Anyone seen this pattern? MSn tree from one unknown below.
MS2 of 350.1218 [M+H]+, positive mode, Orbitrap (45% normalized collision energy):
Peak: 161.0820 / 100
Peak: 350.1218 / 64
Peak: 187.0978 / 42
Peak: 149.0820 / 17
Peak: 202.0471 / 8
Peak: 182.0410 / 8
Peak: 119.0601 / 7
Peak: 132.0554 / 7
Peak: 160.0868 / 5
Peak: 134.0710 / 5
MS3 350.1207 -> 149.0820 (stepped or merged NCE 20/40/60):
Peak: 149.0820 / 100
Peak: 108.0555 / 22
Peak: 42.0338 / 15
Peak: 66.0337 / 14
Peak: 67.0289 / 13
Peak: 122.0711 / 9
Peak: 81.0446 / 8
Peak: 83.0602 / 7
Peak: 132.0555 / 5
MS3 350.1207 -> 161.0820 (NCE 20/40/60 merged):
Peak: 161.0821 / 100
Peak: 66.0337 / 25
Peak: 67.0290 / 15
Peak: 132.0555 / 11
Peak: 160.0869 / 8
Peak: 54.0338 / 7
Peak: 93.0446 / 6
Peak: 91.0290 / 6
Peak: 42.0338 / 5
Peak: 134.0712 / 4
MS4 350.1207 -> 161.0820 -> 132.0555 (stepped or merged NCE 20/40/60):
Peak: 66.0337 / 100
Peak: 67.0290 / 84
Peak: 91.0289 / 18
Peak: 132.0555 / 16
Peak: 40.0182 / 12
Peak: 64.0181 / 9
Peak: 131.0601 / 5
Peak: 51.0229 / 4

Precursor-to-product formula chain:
C16H15F3N5O+ -(C9H6F3NO)-> C7H9N4+
C16H15F3N5O+ -(C8H6F3NO)-> C8H9N4+ -(CH3N)-> C7H6N3+
Question: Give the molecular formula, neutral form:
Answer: C16H14F3N5O
Question: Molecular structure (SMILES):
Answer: FC(F)(F)c1cc(OC2CN(c3cc(C)nc4ccnn34)C2)ccn1
